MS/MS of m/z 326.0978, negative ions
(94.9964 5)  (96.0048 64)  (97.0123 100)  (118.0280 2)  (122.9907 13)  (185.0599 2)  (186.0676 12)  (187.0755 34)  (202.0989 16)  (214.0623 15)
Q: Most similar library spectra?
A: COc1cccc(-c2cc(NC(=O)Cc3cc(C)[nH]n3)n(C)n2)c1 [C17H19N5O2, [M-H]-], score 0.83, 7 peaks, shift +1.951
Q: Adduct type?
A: [M-H]-
Q: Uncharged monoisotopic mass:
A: 327.1041
Q: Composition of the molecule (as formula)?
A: C17H17N3O2S
Q: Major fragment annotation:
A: 202.0989 C11H12N3O-; 97.0123 C5H5S-; 96.0048 C5H4S-
Q: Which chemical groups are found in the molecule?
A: amide; methoxy; benzene ring; thiophene; pyrazole
Q: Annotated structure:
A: COc1cccc(-c2cc(NC(=O)Cc3cccs3)n(C)n2)c1
Q: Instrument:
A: Bruker timsTOF Pro 2
Q: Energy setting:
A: 40 eV
Q: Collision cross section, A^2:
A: 186.8
